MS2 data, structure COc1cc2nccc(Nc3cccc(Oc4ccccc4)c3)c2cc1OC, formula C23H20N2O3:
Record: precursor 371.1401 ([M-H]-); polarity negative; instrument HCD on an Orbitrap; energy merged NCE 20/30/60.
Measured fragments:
93.0341  188 C6H5O-; 201.0451  31; 208.0634  25; 219.0555  81; 220.0632  47;
235.0503  29; 285.1020  61; 294.0786  27 C20H10N2O-; 295.0864  25 C20H11N2O-; 313.0970  250 C20H13N2O2-;
327.1122  72 C21H15N2O2-; 341.0913  142 C21H13N2O3-; 355.1071  97 C22H15N2O3-; 356.1147  795 C22H16N2O3-; 371.1385  999 C23H19N2O3-
